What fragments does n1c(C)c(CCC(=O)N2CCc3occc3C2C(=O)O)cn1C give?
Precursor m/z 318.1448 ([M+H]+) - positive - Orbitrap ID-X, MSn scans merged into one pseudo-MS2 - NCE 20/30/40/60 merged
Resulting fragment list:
42.0339 (149, C2H4N+), 55.0178 (348, C3H3O+), 68.0494 (207, C4H6N+), 94.0650 (47, C6H8N+), 97.0759 (153, C5H9N2+), 109.0759 (999, C6H9N2+), 122.0599 (330, C7H8NO+), 139.0389 (97, C7H7O3+), 151.0865 (461, C8H11N2O+), 168.0655 (237, C8H10NO3+), 169.0972 (363), 318.1448 (260, C16H20N3O4+)
